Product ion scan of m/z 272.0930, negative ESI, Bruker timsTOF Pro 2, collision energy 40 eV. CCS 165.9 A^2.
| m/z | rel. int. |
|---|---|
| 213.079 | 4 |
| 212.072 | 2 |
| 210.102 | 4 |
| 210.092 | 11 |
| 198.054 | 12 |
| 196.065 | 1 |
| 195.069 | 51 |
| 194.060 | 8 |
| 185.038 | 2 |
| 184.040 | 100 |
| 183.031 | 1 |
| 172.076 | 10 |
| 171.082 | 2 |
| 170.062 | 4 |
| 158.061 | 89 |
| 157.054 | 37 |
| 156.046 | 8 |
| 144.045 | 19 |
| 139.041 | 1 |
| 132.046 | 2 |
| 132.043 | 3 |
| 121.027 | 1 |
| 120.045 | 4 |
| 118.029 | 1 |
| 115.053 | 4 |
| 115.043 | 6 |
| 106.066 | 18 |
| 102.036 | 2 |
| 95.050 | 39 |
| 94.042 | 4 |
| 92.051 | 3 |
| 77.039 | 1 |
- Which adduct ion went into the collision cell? [M-H]-
- Monoisotopic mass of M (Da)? 273.1001
- Precursor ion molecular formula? C15H14NO4-
- Give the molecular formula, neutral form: C15H15NO4
- Structure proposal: CCc1ccc(C(=O)N(C)c2ccccc2C(=O)O)o1
